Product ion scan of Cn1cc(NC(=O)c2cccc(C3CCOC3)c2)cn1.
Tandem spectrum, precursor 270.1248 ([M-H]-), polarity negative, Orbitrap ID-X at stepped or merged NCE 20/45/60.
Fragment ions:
strong (>30%): 270.1248 [C15H16N3O2-]
medium (5-30%): 108.0198 [C4H2N3O-]
weak (<5%): 95.0245 [C4H3N2O-] 96.0562 [C4H6N3-] 107.0119 [C4HN3O-] 255.1004 [C14H13N3O2-]
